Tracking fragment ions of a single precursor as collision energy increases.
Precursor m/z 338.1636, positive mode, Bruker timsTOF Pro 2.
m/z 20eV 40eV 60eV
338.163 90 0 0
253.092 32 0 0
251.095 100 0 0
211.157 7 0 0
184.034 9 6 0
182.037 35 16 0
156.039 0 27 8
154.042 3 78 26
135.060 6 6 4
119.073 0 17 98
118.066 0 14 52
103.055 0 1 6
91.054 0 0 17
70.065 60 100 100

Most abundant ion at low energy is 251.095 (C13H16ClN2O+); at high energy it is 70.065 (C4H8N+).
Q: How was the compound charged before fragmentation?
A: [M+H]+
Q: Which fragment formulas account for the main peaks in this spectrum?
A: 251.095 C13H16ClN2O+, 182.037 C9H9ClNO+, 154.042 C8H9ClN+, 119.073 C8H9N+, 118.066 C8H8N+, 91.054 C7H7+, 70.065 C4H8N+
Q: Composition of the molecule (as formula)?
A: C17H24ClN3O2
Q: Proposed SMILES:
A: O=C(NCC(c1cccc(Cl)c1)N1CCOCC1)C1CCCN1
